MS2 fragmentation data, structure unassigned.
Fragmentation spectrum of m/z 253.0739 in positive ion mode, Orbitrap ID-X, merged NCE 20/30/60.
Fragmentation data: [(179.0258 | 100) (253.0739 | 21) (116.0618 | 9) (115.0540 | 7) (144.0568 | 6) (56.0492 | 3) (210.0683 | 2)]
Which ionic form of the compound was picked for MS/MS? [M+H]+. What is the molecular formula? C12H13ClN2O2. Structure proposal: CN1C(=O)NC2CC1(C)Oc1ccc(Cl)cc12.
